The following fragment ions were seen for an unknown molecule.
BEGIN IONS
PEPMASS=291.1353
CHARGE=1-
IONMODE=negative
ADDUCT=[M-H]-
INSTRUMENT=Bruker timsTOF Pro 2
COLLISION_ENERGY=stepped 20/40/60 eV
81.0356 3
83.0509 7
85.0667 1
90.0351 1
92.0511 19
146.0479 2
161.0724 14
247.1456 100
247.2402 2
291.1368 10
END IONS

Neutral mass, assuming [M-H]-: 291.1353 + 1.0073 = 292.1426 Da.
Exam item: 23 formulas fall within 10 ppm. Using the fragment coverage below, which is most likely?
C15H20N2O4 +0.9 ppm, 99%
C8H20N8O2S -1.4 ppm, 98%
C9H21N6O3P +4.5 ppm, 89%
C8H17FN8O3 +6.2 ppm, 99%
Result: C15H20N2O4 (+0.9 ppm, RDBE 7). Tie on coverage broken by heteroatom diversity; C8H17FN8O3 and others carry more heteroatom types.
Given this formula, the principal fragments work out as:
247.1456 C14H19N2O2-, loss of carbon dioxide (CO2)
161.0724 C9H9N2O-, loss of C6H10O3
92.0511 C6H6N-, loss of C9H13NO4
83.0509 C5H7O-, loss of C10H12N2O3
81.0356 C5H5O-, loss of C10H14N2O3
Fragments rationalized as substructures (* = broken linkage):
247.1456 *c1ccc(C(=O)NCCOC2CCCC2)nc1C
161.0724 *CCNC(=O)c1ccc(*)c(C)n1
92.0511 *c1ccc(*)c(C)n1
83.0509 *OC1CCCC1
In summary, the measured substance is n1c(C(=O)NCCOC2CCCC2)ccc(C(=O)O)c1C, of composition C15H20N2O4.
